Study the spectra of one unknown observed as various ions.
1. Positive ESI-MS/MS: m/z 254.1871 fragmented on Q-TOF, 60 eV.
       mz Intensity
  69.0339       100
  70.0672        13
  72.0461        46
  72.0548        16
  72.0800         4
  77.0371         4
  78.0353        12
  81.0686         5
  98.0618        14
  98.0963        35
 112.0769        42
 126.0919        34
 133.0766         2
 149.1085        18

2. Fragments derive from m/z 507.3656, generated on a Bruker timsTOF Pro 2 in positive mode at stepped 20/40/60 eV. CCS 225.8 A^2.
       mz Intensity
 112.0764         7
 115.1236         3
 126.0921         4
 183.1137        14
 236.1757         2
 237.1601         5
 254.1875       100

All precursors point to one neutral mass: 253.1798 from 254.1871 as [M+H]+, 253.1792 from 507.3656 as [2M+H]+.
Formula	C13H23N3O2
Fragments	from the [M+H]+ precursor, 126.0919 C7H12NO+; 112.0769 C6H10NO+; 98.0963 C6H12N+; 72.0461 C3H6NO+; 69.0339 C4H5O+
Smiles	CC1CC(=O)NC(C(=O)N2CCNC(C)(C)C2)C1
